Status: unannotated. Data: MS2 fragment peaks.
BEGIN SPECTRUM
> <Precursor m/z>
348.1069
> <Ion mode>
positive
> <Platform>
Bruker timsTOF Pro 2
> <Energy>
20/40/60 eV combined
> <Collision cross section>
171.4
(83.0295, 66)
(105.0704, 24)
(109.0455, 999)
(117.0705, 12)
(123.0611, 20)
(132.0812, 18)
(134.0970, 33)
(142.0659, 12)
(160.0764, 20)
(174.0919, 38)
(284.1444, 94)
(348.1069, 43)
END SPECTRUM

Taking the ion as [M+H]+, the neutral mass is 348.1069 - 1.0073 = 347.0996 Da.
Accurate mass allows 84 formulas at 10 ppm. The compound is C18H18FNO3S (+1.4 ppm, 10 rings plus double bonds).
Explained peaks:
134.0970 C9H12N+, loss of C9H7FO3S
109.0455 C7H6F+, loss of C11H13NO3S; fluorobenzyl
So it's c1ccc2c(c1)CN(C(=O)CS(=O)(=O)Cc1ccc(F)cc1)CC2, which fits C18H18FNO3S.
